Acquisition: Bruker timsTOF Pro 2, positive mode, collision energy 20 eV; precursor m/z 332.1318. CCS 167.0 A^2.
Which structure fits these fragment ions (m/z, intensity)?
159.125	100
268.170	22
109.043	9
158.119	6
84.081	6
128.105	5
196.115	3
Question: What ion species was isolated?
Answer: [M+H]+
Question: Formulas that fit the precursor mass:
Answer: C15H22FNO4S (-2.5 ppm), C12H24Cl2FN3O2 (+4.7 ppm), C16H20F3NOS (+8.3 ppm); 53 CHNOPSFCl formulas within 10 ppm
Question: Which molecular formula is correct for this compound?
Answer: C15H22FNO4S
Question: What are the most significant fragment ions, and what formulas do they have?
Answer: 159.125 C8H17NO2+, 128.105 C7H14NO+, 109.043 C7H6F+, 84.081 C5H10N+
Question: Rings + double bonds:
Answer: 5
Question: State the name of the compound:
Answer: 4-[(2-fluorophenyl)methanesulfonyl]-6-(methoxymethyl)-2,2-dimethylmorpholine
Question: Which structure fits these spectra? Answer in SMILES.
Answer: COCC1CN(S(=O)(=O)Cc2ccccc2F)CC(C)(C)O1
